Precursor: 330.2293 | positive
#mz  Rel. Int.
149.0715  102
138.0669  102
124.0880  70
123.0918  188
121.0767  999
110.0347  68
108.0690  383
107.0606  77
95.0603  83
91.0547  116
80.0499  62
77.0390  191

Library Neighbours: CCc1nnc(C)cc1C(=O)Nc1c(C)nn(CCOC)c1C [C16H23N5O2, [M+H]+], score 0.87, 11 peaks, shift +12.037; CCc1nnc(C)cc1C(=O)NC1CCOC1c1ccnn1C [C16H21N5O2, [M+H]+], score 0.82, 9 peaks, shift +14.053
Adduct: [M+H]+
Formula: C18H27N5O
Groups: amide, pyrazole
Name: 3-ethyl-N-[5-ethyl-1-(3-methylbutyl)-1H-pyrazol-4-yl]-6-methylpyridazine-4-carboxamide
Smiles: CCc1nnc(C)cc1C(=O)Nc1cnn(CCC(C)C)c1CC
Instrument: Bruker timsTOF Pro 2
Collision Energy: 60 eV
Ccs: 183.4
